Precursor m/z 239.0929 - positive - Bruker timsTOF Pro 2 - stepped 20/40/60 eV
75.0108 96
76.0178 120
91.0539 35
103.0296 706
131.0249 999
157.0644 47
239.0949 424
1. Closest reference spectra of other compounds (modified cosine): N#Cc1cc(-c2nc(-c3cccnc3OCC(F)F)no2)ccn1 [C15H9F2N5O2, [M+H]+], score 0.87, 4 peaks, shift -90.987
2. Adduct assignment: [M+H-CH3OH]+
3. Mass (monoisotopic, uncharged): 270.1117
4. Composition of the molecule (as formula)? C14H14N4O2
5. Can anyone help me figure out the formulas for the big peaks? 131.0249 C7H3N2O+; 103.0296 C6H3N2+; 76.0178 C5H2N+
6. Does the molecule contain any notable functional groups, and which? methoxy, nitrile, pyridine
7. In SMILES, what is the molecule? o1nc(C(C)(OC)C2CC2)nc1-c1ccc(C#N)nc1
